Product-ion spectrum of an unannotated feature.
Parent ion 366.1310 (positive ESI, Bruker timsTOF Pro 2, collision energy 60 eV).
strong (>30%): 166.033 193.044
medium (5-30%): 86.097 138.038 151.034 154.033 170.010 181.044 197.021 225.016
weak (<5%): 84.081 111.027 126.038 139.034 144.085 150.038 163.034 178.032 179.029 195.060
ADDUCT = [M+H]+
NEUTRAL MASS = 365.1232
PRECURSOR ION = C17H24N3O2S2+
FRAGMENTS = 225.016 C9H9N2OS2+; 193.044 C9H9N2OS+; 154.033 C7H8NOS+
DIAGNOSTIC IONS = 84.081 = tetrahydropyridinium (piperidine type)
FORMULA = C17H23N3O2S2
RDBE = 8
GROUPS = amide; thioether; piperidine; thiophene; pyrimidine
SMILES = Cc1sc2nc(CSC(C)C(=O)N3CCCCC3)[nH]c(=O)c2c1C
